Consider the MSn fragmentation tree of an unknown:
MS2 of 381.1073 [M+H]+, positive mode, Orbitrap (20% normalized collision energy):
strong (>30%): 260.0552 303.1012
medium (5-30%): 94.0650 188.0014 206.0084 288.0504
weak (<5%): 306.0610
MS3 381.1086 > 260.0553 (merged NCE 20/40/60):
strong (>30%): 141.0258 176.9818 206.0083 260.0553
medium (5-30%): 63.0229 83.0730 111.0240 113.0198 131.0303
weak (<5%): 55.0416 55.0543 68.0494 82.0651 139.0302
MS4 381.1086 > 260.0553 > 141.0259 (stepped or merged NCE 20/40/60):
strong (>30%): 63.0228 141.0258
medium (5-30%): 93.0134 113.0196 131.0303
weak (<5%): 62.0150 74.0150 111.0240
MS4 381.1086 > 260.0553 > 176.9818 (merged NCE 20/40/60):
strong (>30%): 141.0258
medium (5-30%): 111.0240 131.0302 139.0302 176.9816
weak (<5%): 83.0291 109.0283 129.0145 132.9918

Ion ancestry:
C18H19F2N2O3S+ -(C7H7NO)-> C11H12F2NO2S+ -(C5H9N)-> C6H3F2O2S+
Formula: C18H18F2N2O3S. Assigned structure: O=C(Nc1ccccc1)C1CCN(S(=O)(=O)c2cccc(F)c2F)CC1.
